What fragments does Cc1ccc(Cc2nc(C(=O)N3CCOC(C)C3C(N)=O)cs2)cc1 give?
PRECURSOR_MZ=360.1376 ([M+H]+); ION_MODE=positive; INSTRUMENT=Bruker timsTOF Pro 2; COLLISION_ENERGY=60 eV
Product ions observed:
strong (>30%): 105.070 148.034 216.048
medium (5-30%): 147.027
weak (<5%): 77.039 137.042 173.030 188.053
